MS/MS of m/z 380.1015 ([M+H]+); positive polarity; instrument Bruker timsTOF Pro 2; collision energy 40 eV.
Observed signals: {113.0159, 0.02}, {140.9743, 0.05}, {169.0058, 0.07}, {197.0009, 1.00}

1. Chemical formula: C17H18ClN3O5
2. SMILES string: COC1CC(c2nnc(C)o2)N(C(=O)c2cc(Cl)c3c(c2)OCCO3)C1
